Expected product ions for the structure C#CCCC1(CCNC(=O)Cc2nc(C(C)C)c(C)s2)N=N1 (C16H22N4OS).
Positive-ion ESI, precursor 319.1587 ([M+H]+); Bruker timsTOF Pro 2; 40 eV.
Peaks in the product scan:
> 30 % | 154.069
5–30 % | 77.040,91.055,93.071,99.027,113.043,121.089,139.046,182.064
≤ 5 % | 79.055,127.058,141.061,156.085,167.040
Collision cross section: 178.0
